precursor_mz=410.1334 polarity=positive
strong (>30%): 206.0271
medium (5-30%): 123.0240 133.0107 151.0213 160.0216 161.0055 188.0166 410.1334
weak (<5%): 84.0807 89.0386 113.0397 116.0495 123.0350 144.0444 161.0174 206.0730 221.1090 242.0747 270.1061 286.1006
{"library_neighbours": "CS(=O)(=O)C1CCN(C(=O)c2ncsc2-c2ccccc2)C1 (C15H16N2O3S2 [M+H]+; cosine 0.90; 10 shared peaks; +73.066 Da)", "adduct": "[M+H]+", "formula": "C22H20FN3O2S", "smiles": "s1cnc(C(=O)N2CCCN(C(=O)c3cccc(F)c3)CC2)c1-c1ccccc1", "name": "1-(3-fluorobenzoyl)-4-(5-phenyl-1,3-thiazole-4-carbonyl)-1,4-diazepane", "instrument": "Orbitrap ID-X", "collision_energy": "merged NCE 20/30/60"}
